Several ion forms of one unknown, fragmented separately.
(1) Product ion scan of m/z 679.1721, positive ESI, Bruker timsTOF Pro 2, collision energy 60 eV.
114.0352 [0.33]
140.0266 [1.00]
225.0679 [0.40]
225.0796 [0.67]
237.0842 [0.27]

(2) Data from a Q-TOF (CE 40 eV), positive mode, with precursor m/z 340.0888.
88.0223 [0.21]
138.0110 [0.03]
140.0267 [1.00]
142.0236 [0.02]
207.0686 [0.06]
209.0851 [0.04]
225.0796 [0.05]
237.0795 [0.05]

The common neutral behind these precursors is 339.0824 from 679.1721 as [2M+H]+, 339.0815 from 340.0888 as [M+H]+.
Which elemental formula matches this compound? C15H18ClN3O2S. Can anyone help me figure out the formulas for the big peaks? from the [M+H]+ precursor, 237.0795 C12H14ClN2O+, 225.0796 C11H14ClN2O+, 207.0686 C11H12ClN2+, 140.0267 C7H7ClN+, 88.0223 C3H6NS+. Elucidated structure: CN(C(=O)C1CSCN1)C1CCN(c2ccccc2Cl)C1=O. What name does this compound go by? N-[1-(2-chlorophenyl)-2-oxopyrrolidin-3-yl]-N-methyl-1,3-thiazolidine-4-carboxamide.
